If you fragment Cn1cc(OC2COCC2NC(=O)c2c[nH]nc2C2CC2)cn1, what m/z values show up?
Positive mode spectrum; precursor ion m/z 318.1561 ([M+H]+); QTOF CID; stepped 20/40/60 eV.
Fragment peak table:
strong (>30%): 135.0567 [C7H7N2O+]
medium (5-30%): 107.0612 [C6H7N2+] 80.0501 318.1565 [C15H20N5O3+] 184.1092 [C8H14N3O2+]
weak (<5%): 204.1142 [C11H14N3O+] 108.0453 [C6H6NO+]
Collision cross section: 168.3
